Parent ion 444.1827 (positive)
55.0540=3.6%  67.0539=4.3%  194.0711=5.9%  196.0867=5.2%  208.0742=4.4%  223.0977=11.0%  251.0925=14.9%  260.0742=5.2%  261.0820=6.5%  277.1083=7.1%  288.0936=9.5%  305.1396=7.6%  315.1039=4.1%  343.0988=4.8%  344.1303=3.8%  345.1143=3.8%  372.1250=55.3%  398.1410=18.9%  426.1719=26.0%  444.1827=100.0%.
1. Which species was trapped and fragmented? [M+H]+
2. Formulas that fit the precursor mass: C25H22FN5O2 (-0.7 ppm), C11H28F3N7O6S (-4.4 ppm), C24H27ClFN3O2 (-4.9 ppm); 85 CHNOPSFCl formulas within 5 ppm
3. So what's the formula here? C25H22FN5O2
4. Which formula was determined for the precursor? C25H23FN5O2+
5. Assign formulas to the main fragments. 426.1719 C25H21FN5O+; 398.1410 C23H17FN5O+; 372.1250 C21H15FN5O+
6. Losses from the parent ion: H2O (water) to 426.1719
7. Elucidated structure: c12ccnc(N3CCC(O)CC3)n1nc(-c1ccc(F)cc1)c2-c1ccc2c(c1)CC(=O)N2
8. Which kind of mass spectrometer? Orbitrap ID-X, MSn scans merged into one pseudo-MS2
9. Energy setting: NCE 20/40/45/60 merged
